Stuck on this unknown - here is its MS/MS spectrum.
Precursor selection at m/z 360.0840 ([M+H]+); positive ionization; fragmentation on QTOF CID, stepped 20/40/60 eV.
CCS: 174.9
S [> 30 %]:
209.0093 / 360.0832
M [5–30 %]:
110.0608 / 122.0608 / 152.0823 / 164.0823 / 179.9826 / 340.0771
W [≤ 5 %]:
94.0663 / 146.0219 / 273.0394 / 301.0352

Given [M+H]+, one obtains M = 360.0840 - 1.0073 = 359.0767 Da.
117 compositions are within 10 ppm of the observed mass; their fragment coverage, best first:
C9H10F5N7O3 +0.5 ppm, 100%
C13H14FN3O8 +0.6 ppm, 100%
C14H13ClF3N5O +1.8 ppm, 100%
Product-ion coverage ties C14H13ClF3N5O with C9H10F5N7O3; formula assigned as C14H13ClF3N5O (+1.8 ppm, RDBE 9).
Fragment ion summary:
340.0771 C14H13ClF2N5O+, loss of hydrogen fluoride (FH)
209.0093 C7H5ClF3N2+, loss of C7H9N3O
179.9826 C6H2ClF3N+, loss of C8H12N4O
164.0823 C8H10N3O+, loss of C6H4ClF3N2
152.0823 C7H10N3O+, loss of C7H4ClF3N2
Bond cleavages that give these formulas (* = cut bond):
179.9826 *c1ncc(C(F)(F)F)cc1Cl
The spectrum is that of 2-amino-6-{1-[3-chloro-5-(trifluoromethyl)pyridin-2-yl]pyrrolidin-3-yl}pyrimidin-4-ol, C14H13ClF3N5O, SMILES Nc1nc(O)cc(C2CCN(c3ncc(C(F)(F)F)cc3Cl)C2)n1.
